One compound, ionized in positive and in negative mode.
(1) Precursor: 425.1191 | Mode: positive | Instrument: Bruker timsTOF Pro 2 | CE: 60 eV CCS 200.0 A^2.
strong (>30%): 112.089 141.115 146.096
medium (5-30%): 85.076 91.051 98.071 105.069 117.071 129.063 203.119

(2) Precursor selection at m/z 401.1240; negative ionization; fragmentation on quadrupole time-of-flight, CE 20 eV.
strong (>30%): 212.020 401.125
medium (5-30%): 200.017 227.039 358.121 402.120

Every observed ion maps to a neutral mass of 402.1299 from 425.1191 as [M+Na]+, 402.1313 from 401.1240 as [M-H]-.
Suggest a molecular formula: C20H17F3N4O2
What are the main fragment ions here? from the [M-H]- precursor, 358.121 C19H15F3N3O-; 212.020 C9H3F3N2O-
Exam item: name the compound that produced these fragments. 3-phenyl-1-{[3-(3,4,5-trifluorophenyl)-1,2,4-oxadiazol-5-yl]methyl}pyrrolidine-3-carboxamide
Can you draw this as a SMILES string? NC(=O)C1(c2ccccc2)CCN(Cc2nc(-c3cc(F)c(F)c(F)c3)no2)C1
